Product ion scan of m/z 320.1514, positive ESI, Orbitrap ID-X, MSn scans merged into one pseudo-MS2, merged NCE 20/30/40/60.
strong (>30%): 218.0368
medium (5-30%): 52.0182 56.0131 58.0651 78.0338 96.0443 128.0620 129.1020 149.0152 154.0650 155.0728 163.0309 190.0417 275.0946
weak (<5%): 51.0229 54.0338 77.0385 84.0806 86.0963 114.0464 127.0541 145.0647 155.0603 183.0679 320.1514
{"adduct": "[M+H]+", "formula": "C17H22ClN3O", "smiles": "CN(C)CCCNC(=O)c1cc(-c2ccc(Cl)cc2)cn1C"}
